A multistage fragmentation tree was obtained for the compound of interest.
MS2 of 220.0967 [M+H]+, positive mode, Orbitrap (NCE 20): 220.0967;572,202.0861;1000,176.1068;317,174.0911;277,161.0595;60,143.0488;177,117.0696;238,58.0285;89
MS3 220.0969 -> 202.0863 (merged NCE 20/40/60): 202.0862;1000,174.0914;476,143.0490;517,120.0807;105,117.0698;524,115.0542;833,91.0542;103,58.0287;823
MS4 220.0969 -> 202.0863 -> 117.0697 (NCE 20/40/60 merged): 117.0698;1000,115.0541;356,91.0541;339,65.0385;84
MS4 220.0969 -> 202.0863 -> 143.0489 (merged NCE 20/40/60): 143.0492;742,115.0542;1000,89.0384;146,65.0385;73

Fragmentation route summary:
C12H14NO3+ -(H2O)-> C12H12NO2+ -(C3H3NO2)-> C9H9+
C12H14NO3+ -(H2O)-> C12H12NO2+ -(C2H5NO)-> C10H7O+
Formula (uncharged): C12H13NO3. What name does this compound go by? 1-methyl-5-oxo-2-phenylpyrrolidine-3-carboxylic acid. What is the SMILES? CN1C(=O)CC(C(=O)O)C1c1ccccc1.
